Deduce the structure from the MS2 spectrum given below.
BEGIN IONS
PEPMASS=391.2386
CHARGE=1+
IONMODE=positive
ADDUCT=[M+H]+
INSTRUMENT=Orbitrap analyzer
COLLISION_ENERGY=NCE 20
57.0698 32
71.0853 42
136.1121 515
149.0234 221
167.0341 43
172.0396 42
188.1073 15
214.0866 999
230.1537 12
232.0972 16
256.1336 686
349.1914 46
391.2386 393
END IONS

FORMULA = C25H30N2O2
SMILES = CC(C)c1cc(C=C(C#N)C(=O)NCCCc2ccccc2)cc(C(C)C)c1O
